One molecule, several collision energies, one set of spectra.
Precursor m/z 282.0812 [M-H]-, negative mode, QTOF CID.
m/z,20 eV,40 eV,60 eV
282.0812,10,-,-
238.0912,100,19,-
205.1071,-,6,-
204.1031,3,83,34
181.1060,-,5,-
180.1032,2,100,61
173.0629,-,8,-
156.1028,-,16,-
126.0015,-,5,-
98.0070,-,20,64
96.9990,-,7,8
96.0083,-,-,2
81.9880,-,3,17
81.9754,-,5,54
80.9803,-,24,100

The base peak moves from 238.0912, C12H16NO2S-, at the lowest energy to 80.9803, C4HS-, at the highest.
Identify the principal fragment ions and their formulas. 238.0912 C12H16NO2S-; 156.1028 C8H14NO2-; 98.0070 C4H4NS-; 81.9880 C4H2S-; 80.9803 C4HS-
Write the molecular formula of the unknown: C13H17NO4S
Candidate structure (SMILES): CC(C)C1CCOC1C(=O)Nc1cc(C(=O)O)cs1
